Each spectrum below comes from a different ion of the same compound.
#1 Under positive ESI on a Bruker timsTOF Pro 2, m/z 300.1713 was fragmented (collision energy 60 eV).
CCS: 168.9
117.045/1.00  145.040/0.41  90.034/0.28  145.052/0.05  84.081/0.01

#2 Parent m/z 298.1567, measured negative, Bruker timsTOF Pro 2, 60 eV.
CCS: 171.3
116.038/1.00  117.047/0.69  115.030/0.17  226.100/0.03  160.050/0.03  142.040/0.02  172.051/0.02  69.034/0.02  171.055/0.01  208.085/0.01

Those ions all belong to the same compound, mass 299.1640 from 300.1713 as [M+H]+, 299.1640 from 298.1567 as [M-H]-.
Q: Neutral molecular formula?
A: C17H21N3O2
Q: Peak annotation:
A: from the [M+H]+ precursor, 145.040 C8H5N2O+, 117.045 C7H5N2+, 90.034 C6H4N+
Q: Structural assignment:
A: C1C(OCC2CC2)CCCN1C(=O)c1cccc2[nH]cnc12
Q: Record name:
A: 4-[3-(cyclopropylmethoxy)piperidine-1-carbonyl]-1H-1,3-benzodiazole
